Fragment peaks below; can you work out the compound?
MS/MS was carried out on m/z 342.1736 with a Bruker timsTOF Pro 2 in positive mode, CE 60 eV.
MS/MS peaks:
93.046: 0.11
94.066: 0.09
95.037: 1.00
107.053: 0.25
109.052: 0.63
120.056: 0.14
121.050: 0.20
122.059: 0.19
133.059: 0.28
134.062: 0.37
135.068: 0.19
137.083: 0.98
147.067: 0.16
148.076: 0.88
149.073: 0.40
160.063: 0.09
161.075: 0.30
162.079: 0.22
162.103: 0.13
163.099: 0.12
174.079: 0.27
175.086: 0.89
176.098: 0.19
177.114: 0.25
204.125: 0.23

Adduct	[M+H]+
Fragments	148.076 C9H10NO+; 147.067 C7H7N4+; 121.050 C5H5N4+
Formula	C18H20FN5O
Groups	benzene ring, morpholine, pyrimidine, aryl fluoride
Smiles	CCCc1cc(N2CCOC(c3ccc(F)cc3)C2)n2ncnc2n1
